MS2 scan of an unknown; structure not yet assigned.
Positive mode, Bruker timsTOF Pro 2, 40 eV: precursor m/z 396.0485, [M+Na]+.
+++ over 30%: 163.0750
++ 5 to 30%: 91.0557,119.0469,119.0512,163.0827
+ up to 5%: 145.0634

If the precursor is [M+Na]+, then M = 396.0485 - 22.9892 = 373.0593 Da.
147 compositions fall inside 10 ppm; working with C16H14F3NO4S (-0.8 ppm; RDBE 9).
The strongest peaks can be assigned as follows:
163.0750 C10H11O2+, loss of C6H3F3NNaO2S
119.0469 C6H8NaO+, loss of C10H6F3NO3S
Give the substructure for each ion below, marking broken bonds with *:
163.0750 *C(C)c1ccc2c(c1)OCCO2
Verdict: N-[1-(2,3-dihydro-1,4-benzodioxin-6-yl)ethyl]-2,3,4-trifluorobenzene-1-sulfonamide, formula C16H14F3NO4S, SMILES CC(NS(=O)(=O)c1ccc(F)c(F)c1F)c1ccc2c(c1)OCCO2.
